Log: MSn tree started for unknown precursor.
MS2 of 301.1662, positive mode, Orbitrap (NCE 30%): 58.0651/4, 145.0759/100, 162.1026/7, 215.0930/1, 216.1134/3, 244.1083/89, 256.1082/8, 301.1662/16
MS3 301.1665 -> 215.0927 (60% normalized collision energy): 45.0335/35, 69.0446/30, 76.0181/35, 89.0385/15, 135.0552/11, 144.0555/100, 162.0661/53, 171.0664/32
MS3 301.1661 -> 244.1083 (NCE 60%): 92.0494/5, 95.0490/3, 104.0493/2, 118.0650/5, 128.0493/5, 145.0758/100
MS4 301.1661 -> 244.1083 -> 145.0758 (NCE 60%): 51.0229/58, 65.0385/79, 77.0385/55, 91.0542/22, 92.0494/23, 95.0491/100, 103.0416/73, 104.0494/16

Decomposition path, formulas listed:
C16H21N4O2+ -(C3H7N)-> C13H14N3O2+ -(C4H5NO2)-> C9H9N2+
Adduct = [M+H]+
Formula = C16H20N4O2
Smiles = CCN1CC(C(=O)NCc2nc3ccccc3n2C)CC1=O
